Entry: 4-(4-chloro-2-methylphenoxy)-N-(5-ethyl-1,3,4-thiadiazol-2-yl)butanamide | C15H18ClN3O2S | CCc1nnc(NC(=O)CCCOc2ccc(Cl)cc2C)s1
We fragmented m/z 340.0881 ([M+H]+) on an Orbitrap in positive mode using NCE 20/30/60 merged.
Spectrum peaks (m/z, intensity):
69.0332,111 [C4H5O+]
75.0008,219
88.0211,41
113.0164,56 [C4H5N2S+]
130.0431,999 [C4H8N3S+]
155.0256,71 [C8H8ClO+]
156.0224,39 [C5H6N3OS+]
193.0412,45 [C11H10ClO+]
198.0693,138 [C8H12N3OS+]
211.0519,88 [C11H12ClO2+]
340.0873,226 [C15H19ClN3O2S+]
